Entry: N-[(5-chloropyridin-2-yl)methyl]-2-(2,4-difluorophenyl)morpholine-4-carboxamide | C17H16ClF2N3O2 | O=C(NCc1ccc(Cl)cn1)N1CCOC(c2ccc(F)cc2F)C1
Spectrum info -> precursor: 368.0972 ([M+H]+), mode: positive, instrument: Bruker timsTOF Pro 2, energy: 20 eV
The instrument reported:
strong (>30%): 169.017 200.089
medium (5-30%): 126.011 368.098
CCS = 186.2
